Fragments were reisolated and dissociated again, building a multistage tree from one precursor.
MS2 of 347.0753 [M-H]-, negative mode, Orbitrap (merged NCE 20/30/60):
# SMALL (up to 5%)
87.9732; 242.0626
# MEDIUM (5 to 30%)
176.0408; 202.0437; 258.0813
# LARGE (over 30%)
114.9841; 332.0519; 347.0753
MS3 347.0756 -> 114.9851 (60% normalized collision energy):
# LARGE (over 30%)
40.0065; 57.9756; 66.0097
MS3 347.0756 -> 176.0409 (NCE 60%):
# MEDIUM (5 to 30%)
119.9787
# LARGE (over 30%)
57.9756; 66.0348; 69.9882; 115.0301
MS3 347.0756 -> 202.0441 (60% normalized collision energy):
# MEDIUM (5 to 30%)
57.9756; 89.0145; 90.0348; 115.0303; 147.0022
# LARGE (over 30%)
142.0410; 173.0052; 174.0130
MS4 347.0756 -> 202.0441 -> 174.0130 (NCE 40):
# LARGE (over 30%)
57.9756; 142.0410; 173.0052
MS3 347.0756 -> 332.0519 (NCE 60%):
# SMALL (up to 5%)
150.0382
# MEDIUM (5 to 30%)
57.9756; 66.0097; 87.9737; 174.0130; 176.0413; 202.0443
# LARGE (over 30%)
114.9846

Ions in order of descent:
C14H15N6OS2- -(C12H14N3S)-> C2HN3OS-
C14H15N6OS2- -(C5H7N4OS)-> C9H8N2S-
C14H15N6OS2- -(C4H7N3OS)-> C10H8N3S- -(C2H4)-> C8H4N3S-
C14H15N6OS2- -(CH3)-> C13H12N6OS2-
Formula: C14H16N6OS2
Smiles: C[S+]([O-])c1nncn1Cc1nc(N)c2c3c(sc2n1)CCCC3
